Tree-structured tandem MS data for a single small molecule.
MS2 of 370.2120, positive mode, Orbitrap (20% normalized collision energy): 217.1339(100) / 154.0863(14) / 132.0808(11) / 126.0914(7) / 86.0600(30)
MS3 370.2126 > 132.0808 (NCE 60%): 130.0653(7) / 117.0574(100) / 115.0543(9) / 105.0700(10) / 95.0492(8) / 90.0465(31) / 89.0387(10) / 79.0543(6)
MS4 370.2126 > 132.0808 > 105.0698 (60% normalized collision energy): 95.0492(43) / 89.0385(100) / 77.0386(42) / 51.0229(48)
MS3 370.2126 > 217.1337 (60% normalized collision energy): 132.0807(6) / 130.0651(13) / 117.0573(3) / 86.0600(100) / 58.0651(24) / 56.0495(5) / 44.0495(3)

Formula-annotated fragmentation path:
C21H28N3O3+ -(C12H18N2O3)-> C9H10N+ -(CHN)-> C8H9+
C21H28N3O3+ -(C8H11NO2)-> C13H17N2O+
{"adduct": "[M+H]+", "formula": "C21H27N3O3", "smiles": "CC(NC(=O)C1CCC1)C(=O)N1CCOCC1Cc1c[nH]c2ccccc12"}
